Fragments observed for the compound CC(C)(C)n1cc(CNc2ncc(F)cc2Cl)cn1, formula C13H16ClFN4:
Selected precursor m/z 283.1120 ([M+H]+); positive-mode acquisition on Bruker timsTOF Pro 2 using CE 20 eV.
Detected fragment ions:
dominant, over 30%: [227.0502 [C9H9ClFN4+]]
intermediate, 5 to 30%: [159.0127 [C6H5ClFN2+]]
minor, up to 5%: [147.0128 [C5H5ClFN2+], 283.1125 [C13H17ClFN4+]]
CCS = 166.5
